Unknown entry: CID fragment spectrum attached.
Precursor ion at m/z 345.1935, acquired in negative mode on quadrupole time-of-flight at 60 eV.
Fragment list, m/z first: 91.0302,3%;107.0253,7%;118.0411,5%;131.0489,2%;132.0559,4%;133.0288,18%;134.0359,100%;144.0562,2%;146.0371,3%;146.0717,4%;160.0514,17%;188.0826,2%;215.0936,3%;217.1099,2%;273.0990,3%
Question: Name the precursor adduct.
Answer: [M-H]-
Question: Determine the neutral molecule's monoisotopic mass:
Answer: 346.2005
Question: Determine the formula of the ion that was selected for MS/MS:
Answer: C18H25N4O3-
Question: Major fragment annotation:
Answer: 160.0514 C8H6N3O-; 146.0717 C8H8N3-; 134.0359 C6H4N3O-; 132.0559 C7H6N3-; 118.0411 C6H4N3-
Question: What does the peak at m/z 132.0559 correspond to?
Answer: C7H6N3-
Question: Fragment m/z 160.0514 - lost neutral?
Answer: C10H19NO2
Question: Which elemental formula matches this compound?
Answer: C18H26N4O3
Question: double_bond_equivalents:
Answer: 8
Question: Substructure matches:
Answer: amide, pyridine, piperidine, imidazole
Question: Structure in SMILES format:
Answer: n1(C2CCN(C(=O)C(OCC)C(C)C)CC2)c(=O)[nH]c2cccnc21
